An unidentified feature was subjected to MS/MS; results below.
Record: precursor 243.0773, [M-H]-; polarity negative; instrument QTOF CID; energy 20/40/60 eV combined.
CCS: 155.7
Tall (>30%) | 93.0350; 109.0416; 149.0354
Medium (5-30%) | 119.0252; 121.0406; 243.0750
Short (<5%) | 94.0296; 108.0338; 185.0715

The [M-H]- assignment implies a neutral mass of 243.0773 + 1.0073 = 244.0846 Da.
20 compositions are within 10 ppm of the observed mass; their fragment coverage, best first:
C13H12N2O3 -0.9 ppm, 100%
C8H13ClN6O +2.6 ppm, 100%
C7H13N6O2P +3.3 ppm, 100%
C10H13FN2O4 -5.6 ppm, 100%
Rather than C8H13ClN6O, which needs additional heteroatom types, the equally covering C13H12N2O3 is selected (-0.9 ppm, RDBE 9).
Breaking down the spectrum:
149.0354 C7H5N2O2-, loss of C6H6O
121.0406 C6H5N2O-, loss of C7H6O2
119.0252 C6H3N2O-, loss of C7H8O2
109.0416 C5H5N2O-, loss of C8H6O2
93.0350 C6H5O-, loss of C7H6N2O2
Substructures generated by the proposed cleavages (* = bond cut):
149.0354 *CC(=O)Nc1cccnc1O
121.0406 *C(=O)Nc1cccnc1*
119.0252 *C(=O)Nc1cccnc1*
109.0416 *Nc1cccnc1O
Pretty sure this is O=C(COc1ccccc1)Nc1cccnc1O - formula checks out as C13H12N2O3.
